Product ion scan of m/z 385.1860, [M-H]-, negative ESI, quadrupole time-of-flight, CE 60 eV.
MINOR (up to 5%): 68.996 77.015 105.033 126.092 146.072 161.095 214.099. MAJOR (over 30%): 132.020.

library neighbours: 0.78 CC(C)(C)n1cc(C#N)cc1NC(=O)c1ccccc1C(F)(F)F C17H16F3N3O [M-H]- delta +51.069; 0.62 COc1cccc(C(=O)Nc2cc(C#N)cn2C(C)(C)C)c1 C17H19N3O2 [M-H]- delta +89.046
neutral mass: 386.1930
formula: C18H25F3N4O2
fragments: 132.020 C6H2N3O-, 68.996 CF3-
smiles: CC(C)(C)n1cc(C#N)cc1NC(=O)N1CCC(C(C)(O)C(F)(F)F)CC1
